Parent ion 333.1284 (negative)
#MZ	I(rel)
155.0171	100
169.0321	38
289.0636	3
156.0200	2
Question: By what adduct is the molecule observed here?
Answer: [M-H]-
Question: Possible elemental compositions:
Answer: C25H18O (-0.3 ppm), C13H25ClF2O5 (-0.5 ppm), C17H22N2O3S (+1.7 ppm), C12H22F4N2O2S (+5.6 ppm), C13H18N8OS (+9.7 ppm); 62 CHNOPSFCl formulas within 10 ppm
Question: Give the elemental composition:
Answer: C17H22N2O3S
Question: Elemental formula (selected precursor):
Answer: C17H21N2O3S-
Question: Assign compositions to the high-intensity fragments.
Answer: 169.0321 C8H9O2S-; 155.0171 C7H7O2S-
Question: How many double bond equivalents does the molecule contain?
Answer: 8
Question: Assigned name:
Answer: 1,5-dimethyl-N-[1-(4-methylbenzenesulfonyl)propan-2-yl]-1H-pyrrole-2-carboxamide
Question: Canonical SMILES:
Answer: Cc1ccc(S(=O)(=O)CC(C)NC(=O)c2ccc(C)n2C)cc1
Question: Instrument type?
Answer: Bruker timsTOF Pro 2
Question: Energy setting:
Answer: 20 eV
Question: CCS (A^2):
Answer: 173.2
